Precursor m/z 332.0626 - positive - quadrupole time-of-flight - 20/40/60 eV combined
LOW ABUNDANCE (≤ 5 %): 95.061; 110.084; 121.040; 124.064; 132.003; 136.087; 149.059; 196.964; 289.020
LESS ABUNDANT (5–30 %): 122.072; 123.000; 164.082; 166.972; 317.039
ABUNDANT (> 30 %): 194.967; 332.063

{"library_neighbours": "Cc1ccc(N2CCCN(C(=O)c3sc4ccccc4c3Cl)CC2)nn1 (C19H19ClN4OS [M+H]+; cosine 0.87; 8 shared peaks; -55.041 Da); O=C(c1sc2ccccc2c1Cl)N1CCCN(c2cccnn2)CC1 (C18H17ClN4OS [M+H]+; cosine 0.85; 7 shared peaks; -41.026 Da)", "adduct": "[M+H]+", "neutral_mass": "331.0546", "candidate_formulas": "C13H17NO5S2 (+1.5 ppm), C16H14ClN3OS (+2.2 ppm), C14H7F6N3 (+2.7 ppm), C14H16ClFNO3P (+3.9 ppm), C17H15ClNO2P (+7.3 ppm); 85 CHNOPSFCl formulas within 10 ppm", "formula": "C16H14ClN3OS", "precursor_ion": "C16H15ClN3OS+", "fragments": "317.039 C15H12ClN3OS+; 194.967 C9H4ClOS+; 166.972 C8H4ClS+; 164.082 C8H10N3O+; 122.072 C6H8N3+", "smiles": "CN(C)c1ccc(NC(=O)c2sc3ccccc3c2Cl)cn1"}
